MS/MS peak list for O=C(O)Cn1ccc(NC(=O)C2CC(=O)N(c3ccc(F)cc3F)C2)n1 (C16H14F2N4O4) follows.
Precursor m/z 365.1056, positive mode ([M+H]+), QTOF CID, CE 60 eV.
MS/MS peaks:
142.047;100 <C7H6F2N+>
178.062;38
95.030;36 <C6H4F+>
96.056;23
150.067;15 <C7H8N3O+>
122.039;14 <C7H5FN+>
122.072;12 <C6H8N3+>
114.028;9
